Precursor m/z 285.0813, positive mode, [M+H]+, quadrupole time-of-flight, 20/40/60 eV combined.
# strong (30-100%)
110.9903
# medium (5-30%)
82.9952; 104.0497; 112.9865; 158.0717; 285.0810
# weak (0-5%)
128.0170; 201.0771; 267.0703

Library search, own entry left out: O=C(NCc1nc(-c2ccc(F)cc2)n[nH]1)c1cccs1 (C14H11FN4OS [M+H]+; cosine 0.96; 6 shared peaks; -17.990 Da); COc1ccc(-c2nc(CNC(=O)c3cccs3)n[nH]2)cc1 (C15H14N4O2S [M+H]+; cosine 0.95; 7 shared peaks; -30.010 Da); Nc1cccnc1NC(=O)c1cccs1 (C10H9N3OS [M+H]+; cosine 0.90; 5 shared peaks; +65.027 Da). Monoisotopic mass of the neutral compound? 284.0732. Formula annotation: C14H12N4OS. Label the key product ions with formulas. 267.0703 C14H11N4S+; 158.0717 C9H8N3+; 110.9903 C5H3OS+; 82.9952 C4H3S+. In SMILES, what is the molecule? O=C(NCc1nc(-c2ccccc2)n[nH]1)c1cccs1. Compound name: N-[(3-phenyl-1H-1,2,4-triazol-5-yl)methyl]thiophene-2-carboxamide.
